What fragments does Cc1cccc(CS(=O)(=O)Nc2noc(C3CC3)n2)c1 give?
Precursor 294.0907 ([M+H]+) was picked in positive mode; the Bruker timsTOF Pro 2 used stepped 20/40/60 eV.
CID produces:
105.071 (100%) "C8H9+"; 120.082 (22%); 77.039 (15%) "C6H5+"; 79.055 (13%) "C6H7+"; 162.103 (12%); 103.055 (9%) "C8H7+"; 133.077 (9%); 138.067 (9%); 69.034 (7%); 91.054 (6%) "C7H7+"; 230.129 (4%); 201.103 (3%); 145.077 (3%).
